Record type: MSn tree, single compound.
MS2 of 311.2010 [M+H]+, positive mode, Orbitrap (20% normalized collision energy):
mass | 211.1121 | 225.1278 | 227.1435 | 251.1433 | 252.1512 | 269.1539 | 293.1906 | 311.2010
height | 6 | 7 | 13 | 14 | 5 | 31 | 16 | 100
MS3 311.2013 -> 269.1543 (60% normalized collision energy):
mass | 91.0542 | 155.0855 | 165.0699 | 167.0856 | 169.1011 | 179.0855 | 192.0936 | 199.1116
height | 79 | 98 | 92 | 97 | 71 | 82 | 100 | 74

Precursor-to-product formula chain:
C21H27O2+ -(C3H6)-> C18H21O2+
Give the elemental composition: C21H26O2. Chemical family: Lipids and lipid-like molecules > Steroids and steroid derivatives > Estrane steroids. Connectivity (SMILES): C=CCC1(O)CCC2C3CCC4=CC(=O)CCC4=C3C=CC21C. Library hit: Altrenogest.
